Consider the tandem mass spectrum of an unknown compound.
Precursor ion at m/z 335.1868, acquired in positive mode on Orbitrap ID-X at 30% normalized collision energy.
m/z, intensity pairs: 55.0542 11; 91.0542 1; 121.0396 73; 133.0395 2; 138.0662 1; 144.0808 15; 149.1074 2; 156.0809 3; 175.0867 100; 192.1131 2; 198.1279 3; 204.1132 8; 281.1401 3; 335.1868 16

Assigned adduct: [M+H]+. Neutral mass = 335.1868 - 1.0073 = 334.1795 Da.
My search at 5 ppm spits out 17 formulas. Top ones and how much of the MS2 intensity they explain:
C20H22N4O +0.5 ppm, 100%
C17H23FN4O2 -2.9 ppm, 99%
C18H27N2O2P -4.5 ppm, 94%
C19H27ClN2O -5.0 ppm, 94%
Fragment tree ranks C20H22N4O first (+0.5 ppm, RDBE 12).
Peak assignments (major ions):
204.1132 C11H14N3O+, loss of C9H9N
175.0867 C10H11N2O+, loss of C10H12N2
144.0808 C10H10N+, loss of C10H13N3O
121.0396 C6H5N2O+, loss of C14H18N2
55.0542 C4H7+, loss of C16H16N4O
Annotation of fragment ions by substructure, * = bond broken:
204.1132 *CNC(=O)c1ccc(NCC2CC2)nc1
175.0867 *C(=O)c1ccc(NCC2CC2)nc1
144.0808 *CCc1c[nH]c2ccccc12
55.0542 *CC1CC1
The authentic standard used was 6-[(cyclopropylmethyl)amino]-N-[2-(1H-indol-3-yl)ethyl]pyridine-3-carboxamide, C20H22N4O, SMILES O=C(NCCc1c[nH]c2ccccc12)c1ccc(NCC2CC2)nc1.
